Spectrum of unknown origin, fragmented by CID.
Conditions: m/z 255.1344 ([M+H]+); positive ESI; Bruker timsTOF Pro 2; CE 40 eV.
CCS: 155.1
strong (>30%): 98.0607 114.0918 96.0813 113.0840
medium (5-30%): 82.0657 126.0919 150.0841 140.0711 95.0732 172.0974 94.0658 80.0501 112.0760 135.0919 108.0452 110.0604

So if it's [M+H]+, the molecule itself is 255.1344 - 1.0073 = 254.1271 Da.
Even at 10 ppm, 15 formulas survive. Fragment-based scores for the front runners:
C12H18N2O4 +1.8 ppm, 97%
C10H20F2N2OS +2.7 ppm, 85%
C10H15FN6O -7.9 ppm, 94%
Fragment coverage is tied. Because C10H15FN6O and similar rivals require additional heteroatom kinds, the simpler C12H18N2O4 is chosen (+1.8 ppm; RDBE 5).
Top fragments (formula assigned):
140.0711 C7H10NO2+, loss of C5H9NO2
126.0919 C7H12NO+, loss of C5H7NO3
114.0918 C6H12NO+, loss of C6H7NO3
113.0840 C6H11NO+, loss of C6H8NO3
98.0607 C5H8NO+, loss of C7H11NO3
96.0813 C6H10N+, loss of C6H9NO4
82.0657 C5H8N+, loss of C7H11NO4
Interpreted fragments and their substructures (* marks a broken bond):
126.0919 *CN1CCCC1(*)COC
114.0918 *N1CCCC1(*)COC
113.0840 *N1CCCC1(*)COC
98.0607 *Cc1cc(C)on1
So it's COCC1(C(=O)O)CCCN1Cc1cc(C)on1, which fits C12H18N2O4.
